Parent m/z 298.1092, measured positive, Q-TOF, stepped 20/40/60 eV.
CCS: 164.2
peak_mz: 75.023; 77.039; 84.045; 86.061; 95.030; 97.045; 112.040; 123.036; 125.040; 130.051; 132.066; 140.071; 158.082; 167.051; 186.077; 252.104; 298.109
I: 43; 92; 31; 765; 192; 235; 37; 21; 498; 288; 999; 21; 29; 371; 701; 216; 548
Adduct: [M+H]+
Formula: C14H16FNO5
Smiles: O=C(O)C1CN(C(=O)CCOc2ccccc2F)CCO1
